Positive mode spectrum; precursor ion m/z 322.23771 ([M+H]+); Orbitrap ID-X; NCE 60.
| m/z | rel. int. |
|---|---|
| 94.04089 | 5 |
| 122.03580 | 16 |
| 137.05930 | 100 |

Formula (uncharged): C19H31NO3. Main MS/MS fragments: 137.05930 C8H9O2+; 122.03580 C7H6O2+; 94.04089 C6H6O+. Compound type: Phenols. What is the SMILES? COc1cc(CNC(=O)CCCCCCCC(C)C)ccc1O. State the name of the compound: homodihydrocapsaicin. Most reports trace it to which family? Solanaceae.
